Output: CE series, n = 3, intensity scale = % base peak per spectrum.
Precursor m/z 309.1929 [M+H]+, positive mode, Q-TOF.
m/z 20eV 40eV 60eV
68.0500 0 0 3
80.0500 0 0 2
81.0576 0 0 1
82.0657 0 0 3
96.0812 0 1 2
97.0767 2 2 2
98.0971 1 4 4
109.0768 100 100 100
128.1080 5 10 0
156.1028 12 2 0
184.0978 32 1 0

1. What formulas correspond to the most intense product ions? 184.0978 C9H14NO3+, 156.1028 C8H14NO2+, 128.1080 C7H14NO+, 109.0768 C6H9N2+
2. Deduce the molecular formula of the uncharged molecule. C15H24N4O3
3. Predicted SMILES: COC1CCCCN(CC(=O)NCc2cn(C)nc2C)C1=O
